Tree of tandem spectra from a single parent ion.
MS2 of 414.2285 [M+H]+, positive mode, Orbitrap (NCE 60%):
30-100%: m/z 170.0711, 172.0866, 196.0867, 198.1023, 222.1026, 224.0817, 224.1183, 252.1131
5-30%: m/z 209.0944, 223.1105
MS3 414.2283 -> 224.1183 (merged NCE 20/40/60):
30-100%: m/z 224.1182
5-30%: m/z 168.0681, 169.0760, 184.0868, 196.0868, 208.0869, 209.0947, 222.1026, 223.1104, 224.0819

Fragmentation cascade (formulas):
C25H28N5O+ -(C11H14N2O)-> C14H14N3+
Formula	C25H27N5O
Name	2-[3-(4-PHENYLPIPERAZINE-1-CARBONYL)PHENYL]-3-(PYRROLIDIN-1-YL)PYRAZINE
Smiles	O=C(c1cccc(-c2nccnc2N2CCCC2)c1)N1CCN(c2ccccc2)CC1
